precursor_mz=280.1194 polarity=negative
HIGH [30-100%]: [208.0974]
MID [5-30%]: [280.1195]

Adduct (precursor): [M-H]-
Possible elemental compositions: C14H19NO5 (+1.3 ppm), C15H15N5O (-3.5 ppm), C12H24FNOS2 (-5.9 ppm), C12H16FN5O2 (-7.6 ppm), C13H20N3O2P (-9.4 ppm); 15 CHNOPSFCl formulas within 10 ppm
Write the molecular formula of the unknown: C14H19NO5
Top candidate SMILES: Cc1occc1C(=O)N(CCC(=O)O)CC1CCCO1
MS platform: Bruker timsTOF Pro 2
Which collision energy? 20 eV
Collision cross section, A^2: 187.4
